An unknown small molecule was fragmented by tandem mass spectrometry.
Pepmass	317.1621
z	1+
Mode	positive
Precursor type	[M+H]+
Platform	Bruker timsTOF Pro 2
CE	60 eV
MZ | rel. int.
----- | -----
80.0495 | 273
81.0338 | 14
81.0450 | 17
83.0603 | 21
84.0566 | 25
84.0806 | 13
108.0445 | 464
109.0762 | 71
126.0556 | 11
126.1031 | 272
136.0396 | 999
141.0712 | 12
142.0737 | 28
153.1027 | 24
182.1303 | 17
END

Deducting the [M+H]+ adduct from the precursor gives 317.1621 - 1.0073 = 316.1548 Da.
10 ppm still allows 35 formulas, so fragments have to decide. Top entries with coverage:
C13H21FN4O4 +0.4 ppm, 100%
C16H20N4O3 +4.1 ppm, 100%
C10H21N8O2P +7.3 ppm, 100%
Coverage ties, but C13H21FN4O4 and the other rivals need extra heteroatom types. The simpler C16H20N4O3 is right (+4.1 ppm; RDBE 9).
Going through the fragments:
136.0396 C7H6NO2+, loss of C9H15N3O
126.1031 C6H12N3+, loss of C10H9NO3
109.0762 C6H9N2+, loss of C10H12N2O3
108.0445 C6H6NO+, loss of C10H15N3O2
80.0495 C5H6N+, loss of C11H15N3O3
Possible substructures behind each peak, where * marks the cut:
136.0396 *C(=O)c1ccc(C)[nH]c1=O
108.0445 *c1ccc(C)[nH]c1=O
80.0495 *C1CCCN(*)C1
Confirmed: CCc1nc(C2CCCN(C(=O)c3ccc(C)[nH]c3=O)C2)no1 (C16H20N4O3).
